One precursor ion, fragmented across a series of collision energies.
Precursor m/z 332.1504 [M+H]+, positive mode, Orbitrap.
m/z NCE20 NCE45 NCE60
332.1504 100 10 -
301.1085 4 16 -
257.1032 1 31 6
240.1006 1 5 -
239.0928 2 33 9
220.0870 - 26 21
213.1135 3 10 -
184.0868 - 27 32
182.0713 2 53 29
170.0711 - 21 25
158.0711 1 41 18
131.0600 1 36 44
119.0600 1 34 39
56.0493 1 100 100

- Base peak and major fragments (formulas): 301.1085 C18H13N4O+, 239.0928 C13H11N4O+, 184.0868 C11H10N3+, 182.0713 C11H8N3+, 170.0711 C10H8N3+, 119.0600 C7H7N2+
- Chemical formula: C19H17N5O
- Resolved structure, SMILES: Cc1c(N=Cc2nc3ccccc3[nH]2)c(=O)n(-c2ccccc2)n1C
